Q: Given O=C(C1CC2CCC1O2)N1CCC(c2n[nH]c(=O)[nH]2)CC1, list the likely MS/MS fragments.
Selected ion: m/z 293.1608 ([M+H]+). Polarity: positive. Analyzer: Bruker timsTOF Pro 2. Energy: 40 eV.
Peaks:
mz 195.089 intens 26 = C8H11N4O2+, mz 169.109 intens 100 = C7H13N4O+, mz 167.093 intens 19 = C7H11N4O+, mz 152.083 intens 52 = C7H10N3O+, mz 97.065 intens 22 = C6H9O+, mz 81.033 intens 14 = C5H5O+, mz 79.054 intens 56 = C6H7+, mz 77.039 intens 20 = C6H5+
Collision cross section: 170.3
